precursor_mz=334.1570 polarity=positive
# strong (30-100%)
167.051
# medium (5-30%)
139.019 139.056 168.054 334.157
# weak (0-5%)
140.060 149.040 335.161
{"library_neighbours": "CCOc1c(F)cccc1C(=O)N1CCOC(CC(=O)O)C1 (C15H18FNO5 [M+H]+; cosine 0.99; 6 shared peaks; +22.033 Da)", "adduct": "[M+H]+", "candidate_formulas": "C10H26ClFN5O2P (+0.2 ppm), C17H20FN3O3 (+2.6 ppm), C13H24F4NO2P (+4.9 ppm), C12H20F5N3O2 (+6.5 ppm); 49 CHNOPSFCl formulas within 10 ppm", "formula": "C17H20FN3O3", "fragments": "167.051 C9H8FO2+, 139.056 C8H8FO+, 139.019 C7H4FO2+", "smiles": "CCOc1c(F)cccc1C(=O)Nc1cc(C2CCOCC2)[nH]n1", "instrument": "Bruker timsTOF Pro 2", "collision_energy": "20 eV", "ccs": "173.7"}
